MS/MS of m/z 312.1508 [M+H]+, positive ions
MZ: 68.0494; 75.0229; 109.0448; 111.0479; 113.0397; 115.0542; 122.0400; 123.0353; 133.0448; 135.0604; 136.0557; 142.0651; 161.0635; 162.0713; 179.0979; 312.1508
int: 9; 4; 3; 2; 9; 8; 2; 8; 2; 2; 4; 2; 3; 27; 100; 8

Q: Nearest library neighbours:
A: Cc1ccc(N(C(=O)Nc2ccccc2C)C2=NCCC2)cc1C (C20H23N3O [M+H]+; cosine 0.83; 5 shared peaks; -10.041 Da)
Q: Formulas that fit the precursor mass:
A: C18H18FN3O (+0.4 ppm), C10H20ClF2N7 (-0.5 ppm), C8H16F3N9O (+1.7 ppm), C20H22ClN (-1.8 ppm), C9H21N5O7 (-1.8 ppm); 14 CHNOPSFCl formulas within 5 ppm
Q: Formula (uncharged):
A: C18H18FN3O
Q: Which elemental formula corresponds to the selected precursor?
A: C18H19FN3O+
Q: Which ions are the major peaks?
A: 179.0979 C10H12FN2+, 162.0713 C10H9FN+, 123.0353 C6H4FN2+, 75.0229 C6H3+, 68.0494 C4H6N+
Q: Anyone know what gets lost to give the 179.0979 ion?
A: C8H7NO
Q: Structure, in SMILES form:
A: Cc1cccc(NC(=O)N(C2=NCCC2)c2cccc(F)c2)c1
Q: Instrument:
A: Orbitrap ID-X, MSn scans merged into one pseudo-MS2
Q: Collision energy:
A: stepped or merged NCE 20/30/40/60
